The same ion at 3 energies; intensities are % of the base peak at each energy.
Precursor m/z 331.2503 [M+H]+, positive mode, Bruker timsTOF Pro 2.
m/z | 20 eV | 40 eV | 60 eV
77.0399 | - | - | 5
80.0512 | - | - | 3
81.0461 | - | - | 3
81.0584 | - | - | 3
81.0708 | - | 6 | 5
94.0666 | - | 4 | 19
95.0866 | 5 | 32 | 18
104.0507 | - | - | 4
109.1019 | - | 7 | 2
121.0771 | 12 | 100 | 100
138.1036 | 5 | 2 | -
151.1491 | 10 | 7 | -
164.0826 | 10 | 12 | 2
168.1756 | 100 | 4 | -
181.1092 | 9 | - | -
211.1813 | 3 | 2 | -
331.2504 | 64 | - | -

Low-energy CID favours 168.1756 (C11H22N+), whereas high-energy CID favours 121.0771 (C7H9N2+).
Q: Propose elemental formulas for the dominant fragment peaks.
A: 168.1756 C11H22N+; 164.0826 C8H10N3O+; 121.0771 C7H9N2+; 95.0866 C7H11+; 94.0666 C6H8N+
Q: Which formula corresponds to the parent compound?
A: C19H30N4O
Q: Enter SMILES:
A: C1CCCC2(C1)CCC(NC(=O)NC1CCc3cn[nH]c3C1)CC2
